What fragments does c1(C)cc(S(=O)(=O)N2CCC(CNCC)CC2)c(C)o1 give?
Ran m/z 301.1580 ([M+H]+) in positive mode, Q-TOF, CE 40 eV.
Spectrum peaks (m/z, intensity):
[67.055,11][C5H7+] [84.081,5][C5H10N+] [95.050,25][C6H7O+] [98.097,48][C6H12N+] [111.045,100] [117.001,7][C4H5O2S+] [159.012,93][C6H7O3S+] [161.010,8] [163.099,4] [192.139,18] [256.100,16][C12H18NO3S+]
